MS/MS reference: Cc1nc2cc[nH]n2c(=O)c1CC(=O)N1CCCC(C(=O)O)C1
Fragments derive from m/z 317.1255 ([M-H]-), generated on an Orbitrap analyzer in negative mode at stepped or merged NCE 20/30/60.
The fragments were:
90.034 | 31 C6H4N-,
128.071 | 151 C6H10NO2-,
132.045 | 88 C8H6NO-,
132.056 | 24 C7H6N3-,
160.051 | 464 C8H6N3O-,
188.046 | 999 C9H6N3O2-,
273.135 | 94 C14H17N4O2-,
317.125 | 562 C15H17N4O4-
